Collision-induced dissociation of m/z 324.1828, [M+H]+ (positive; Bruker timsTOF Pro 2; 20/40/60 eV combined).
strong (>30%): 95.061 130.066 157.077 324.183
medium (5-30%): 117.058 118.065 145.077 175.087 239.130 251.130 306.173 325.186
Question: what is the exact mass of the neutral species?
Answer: 323.1746
Question: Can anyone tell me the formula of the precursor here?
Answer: C18H22N5O+
Question: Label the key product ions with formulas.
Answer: 175.087 C10H11N2O+; 157.077 C10H9N2+; 95.061 C5H7N2+
Question: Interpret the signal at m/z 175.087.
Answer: C10H11N2O+
Question: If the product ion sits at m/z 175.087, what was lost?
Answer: C8H11N3
Question: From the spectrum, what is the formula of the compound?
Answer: C18H21N5O
Question: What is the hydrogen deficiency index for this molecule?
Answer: 11
Question: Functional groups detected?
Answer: secondary amine; benzene ring; pyrazole
Question: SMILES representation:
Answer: Cn1nccc1CNC1CCOC1c1ccnn1-c1ccccc1
Question: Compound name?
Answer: (2S,3S)-N-[(1-methyl-1H-pyrazol-5-yl)methyl]-2-(1-phenyl-1H-pyrazol-5-yl)oxolan-3-amine
